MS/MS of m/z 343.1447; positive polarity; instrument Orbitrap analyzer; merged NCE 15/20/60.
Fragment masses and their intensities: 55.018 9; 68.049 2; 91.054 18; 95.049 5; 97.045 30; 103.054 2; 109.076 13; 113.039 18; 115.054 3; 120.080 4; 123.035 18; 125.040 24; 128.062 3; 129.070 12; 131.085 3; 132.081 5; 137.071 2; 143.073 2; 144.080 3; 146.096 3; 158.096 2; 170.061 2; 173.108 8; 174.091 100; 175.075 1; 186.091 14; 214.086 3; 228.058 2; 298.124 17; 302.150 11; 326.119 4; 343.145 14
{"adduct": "[M+H]+", "neutral_mass": "342.1380", "candidate_formulas": "C16H23ClF4O (+0.2 ppm), C9H17F3N8O3 (-0.4 ppm), C19H19FN2O3 (-1.6 ppm), C14H22N4O4S (+3.6 ppm); 36 CHNOPSFCl formulas within 5 ppm", "formula": "C19H19FN2O3", "fragments": "174.091 C11H12NO+; 125.040 C7H6FO+; 113.039 C6H6FO+; 97.045 C6H6F+; 91.054 C7H7+", "smiles": "C1(=O)CCC(NC(=O)COc2ccc(F)cc2)C(c2ccccc2)N1"}
